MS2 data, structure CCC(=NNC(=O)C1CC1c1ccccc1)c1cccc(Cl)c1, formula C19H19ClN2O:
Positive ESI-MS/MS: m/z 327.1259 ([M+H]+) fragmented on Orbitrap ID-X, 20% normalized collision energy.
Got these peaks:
strong (>30%): 117.0697 [C9H9+] 166.0418 [C9H9ClN+] 327.1260 [C19H20ClN2O+]
medium (5-30%): 115.0541 [C9H7+] 132.0806 [C9H10N+] 138.0105 [C7H5ClN+] 139.0308 145.0646 [C10H9O+] 160.0756 [C10H10NO+] 162.0913 [C10H12NO+] 168.0575 [C9H11ClN+] 256.0888
weak (<5%): 142.0650 [C10H8N+] 161.0836 167.0493 183.0684 [C9H12ClN2+] 209.0479 [C10H10ClN2O+]
